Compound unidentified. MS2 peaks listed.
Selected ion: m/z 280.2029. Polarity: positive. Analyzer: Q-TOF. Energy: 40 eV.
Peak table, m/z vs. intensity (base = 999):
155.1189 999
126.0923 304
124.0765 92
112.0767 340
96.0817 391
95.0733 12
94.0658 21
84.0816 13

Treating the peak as [M+H]+ leaves a neutral of 280.2029 - 1.0073 = 279.1956 Da.
Tolerance 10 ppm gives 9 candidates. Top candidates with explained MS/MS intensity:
C8H25N9S +0.9 ppm, 19%
C15H25N3O2 +3.4 ppm, 100%
C8H22FN9O +8.9 ppm, 95%
Fragment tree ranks C15H25N3O2 first (+3.4 ppm, RDBE 5).
Observed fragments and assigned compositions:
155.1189 C8H15N2O+, loss of C7H11NO
126.0923 C7H12NO+, loss of C8H14N2O
124.0765 C7H10NO+, loss of C8H16N2O
112.0767 C6H10NO+, loss of C9H16N2O
96.0817 C6H10N+, loss of C9H16N2O2
Portions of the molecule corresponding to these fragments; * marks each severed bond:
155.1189 *CN1CCC(C(=O)NC)CC1
126.0923 *C(=O)N(CC=C)CC=C
124.0765 *C(=O)N(CC=C)CC=C
96.0817 *N(CC=C)CC=C
It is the C15H25N3O2 compound drawn as C=CCN(CC=C)C(=O)CN1CCC(C(=O)NC)CC1.
